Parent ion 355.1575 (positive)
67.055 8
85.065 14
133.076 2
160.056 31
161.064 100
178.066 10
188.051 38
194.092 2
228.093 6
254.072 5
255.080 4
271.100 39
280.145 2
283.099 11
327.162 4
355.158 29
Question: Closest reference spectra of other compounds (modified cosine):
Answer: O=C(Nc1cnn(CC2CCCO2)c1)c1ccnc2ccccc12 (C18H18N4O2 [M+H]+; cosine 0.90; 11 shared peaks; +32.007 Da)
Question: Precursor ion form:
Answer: [M+H]+
Question: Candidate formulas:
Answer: C18H26O5S (+0.4 ppm), C19H19FN4O2 (+2.9 ppm), C12H27N4O4PS (+3.3 ppm), C16H20F6N2 (-8.0 ppm); 66 CHNOPSFCl formulas within 10 ppm
Question: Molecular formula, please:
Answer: C19H19FN4O2
Question: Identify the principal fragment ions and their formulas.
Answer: 271.100 C14H12FN4O+; 188.051 C11H7FNO+; 161.064 C10H8FN+
Question: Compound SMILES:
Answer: C1COC(Cn2cc(NC(=O)c3cc(C)nc4cc(F)ccc34)cn2)C1
Question: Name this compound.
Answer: 7-fluoro-2-methyl-N-{1-[(oxolan-2-yl)methyl]-1H-pyrazol-4-yl}quinoline-4-carboxamide
Question: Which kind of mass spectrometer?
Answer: Bruker timsTOF Pro 2
Question: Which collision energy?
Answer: 40 eV
Question: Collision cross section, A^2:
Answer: 178.3
